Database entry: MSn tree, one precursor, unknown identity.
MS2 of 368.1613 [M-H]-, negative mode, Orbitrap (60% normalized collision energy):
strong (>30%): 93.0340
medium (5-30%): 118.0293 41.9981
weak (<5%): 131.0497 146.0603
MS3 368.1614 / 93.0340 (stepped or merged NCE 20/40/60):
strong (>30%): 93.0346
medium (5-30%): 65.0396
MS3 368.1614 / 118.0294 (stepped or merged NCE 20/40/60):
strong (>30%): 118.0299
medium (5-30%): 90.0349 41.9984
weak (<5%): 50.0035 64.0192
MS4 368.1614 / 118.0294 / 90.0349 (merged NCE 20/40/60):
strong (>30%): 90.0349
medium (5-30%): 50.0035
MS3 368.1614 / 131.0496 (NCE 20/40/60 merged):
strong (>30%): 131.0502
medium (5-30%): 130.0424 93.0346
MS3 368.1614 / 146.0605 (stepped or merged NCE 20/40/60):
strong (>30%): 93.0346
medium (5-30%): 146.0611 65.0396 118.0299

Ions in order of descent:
C20H22N3O4-, minus C14H17N3O3 gives C6H5O-
C20H22N3O4-, minus C13H18N2O3 gives C7H4NO-, minus CO gives C6H4N-
C20H22N3O4-, minus C11H15N3O3 gives C9H7O-
C20H22N3O4-, minus C11H14N2O3 gives C9H8NO-
1. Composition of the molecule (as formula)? C20H23N3O4
2. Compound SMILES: N#CC1(CCCN2C(=O)NC3(CCOc4ccccc43)C2=O)CCOCC1
